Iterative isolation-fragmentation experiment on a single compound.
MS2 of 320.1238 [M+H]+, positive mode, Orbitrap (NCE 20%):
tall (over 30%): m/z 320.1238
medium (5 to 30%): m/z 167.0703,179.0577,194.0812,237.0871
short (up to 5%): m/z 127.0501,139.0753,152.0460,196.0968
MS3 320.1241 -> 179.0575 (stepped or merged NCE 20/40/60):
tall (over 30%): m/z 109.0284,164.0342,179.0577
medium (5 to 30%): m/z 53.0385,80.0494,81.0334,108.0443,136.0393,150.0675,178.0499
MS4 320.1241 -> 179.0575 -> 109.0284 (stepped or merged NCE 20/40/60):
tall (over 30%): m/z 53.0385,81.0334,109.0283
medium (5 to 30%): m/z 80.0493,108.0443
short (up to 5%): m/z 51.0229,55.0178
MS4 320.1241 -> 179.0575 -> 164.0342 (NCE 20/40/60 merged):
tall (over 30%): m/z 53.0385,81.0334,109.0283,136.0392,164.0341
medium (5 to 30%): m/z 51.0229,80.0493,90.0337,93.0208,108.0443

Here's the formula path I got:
C15H18N3O5+ -(C6H9N2O2)-> C9H9NO3+ -(CH3)-> C8H6NO3+
1. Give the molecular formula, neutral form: C15H17N3O5
2. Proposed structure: COc1cc(OC)c(OC)cc1C=NNC(=O)c1cc(C)on1
